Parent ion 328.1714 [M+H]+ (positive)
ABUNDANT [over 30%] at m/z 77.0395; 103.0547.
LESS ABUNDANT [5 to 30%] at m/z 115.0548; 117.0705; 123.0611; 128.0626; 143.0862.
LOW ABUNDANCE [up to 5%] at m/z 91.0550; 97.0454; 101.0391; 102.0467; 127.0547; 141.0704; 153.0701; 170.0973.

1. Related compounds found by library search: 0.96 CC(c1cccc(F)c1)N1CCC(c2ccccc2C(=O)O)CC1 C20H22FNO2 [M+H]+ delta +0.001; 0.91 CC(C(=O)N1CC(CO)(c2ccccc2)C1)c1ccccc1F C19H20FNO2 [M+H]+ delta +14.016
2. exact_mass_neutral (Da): 327.1635
3. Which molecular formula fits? C20H22FNO2
4. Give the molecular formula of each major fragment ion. 128.0626 C10H8+; 127.0547 C10H7+; 123.0611 C8H8F+; 103.0547 C8H7+; 102.0467 C8H6+
5. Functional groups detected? carboxylic acid, tertiary amine, benzene ring, piperidine, aryl fluoride
6. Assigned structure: CC(c1ccccc1F)N1CCC(c2ccccc2C(=O)O)CC1
7. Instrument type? Bruker timsTOF Pro 2
8. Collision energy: 60 eV
9. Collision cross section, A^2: 175.8
